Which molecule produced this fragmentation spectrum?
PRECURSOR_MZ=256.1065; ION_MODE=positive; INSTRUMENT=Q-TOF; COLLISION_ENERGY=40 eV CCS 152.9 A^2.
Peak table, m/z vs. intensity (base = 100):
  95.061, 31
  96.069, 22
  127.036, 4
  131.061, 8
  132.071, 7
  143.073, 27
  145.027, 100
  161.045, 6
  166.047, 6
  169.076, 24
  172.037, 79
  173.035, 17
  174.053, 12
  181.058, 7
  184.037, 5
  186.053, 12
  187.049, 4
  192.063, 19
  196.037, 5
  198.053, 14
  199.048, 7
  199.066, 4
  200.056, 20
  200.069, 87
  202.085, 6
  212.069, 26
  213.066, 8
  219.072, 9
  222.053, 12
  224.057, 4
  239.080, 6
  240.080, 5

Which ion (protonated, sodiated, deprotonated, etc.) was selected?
[M+H]+
Write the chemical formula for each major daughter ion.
239.080 C12H10F3N2+; 222.053 C12H7F3N+; 219.072 C12H9F2N2+; 213.066 C10H8F3N2+; 169.076 C11H9N2+; 145.027 C7H4F3+; 96.069 C5H8N2+; 95.061 C5H7N2+
Determine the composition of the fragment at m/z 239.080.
C12H10F3N2+
Mass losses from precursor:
H3N (ammonia) to 239.080
Formula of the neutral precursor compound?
C12H12F3N3
Which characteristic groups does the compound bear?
aniline nitrogen; benzene ring; pyrazole; trifluoromethyl
Structure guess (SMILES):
CCc1c(N)cnn1-c1ccc(C(F)(F)F)cc1
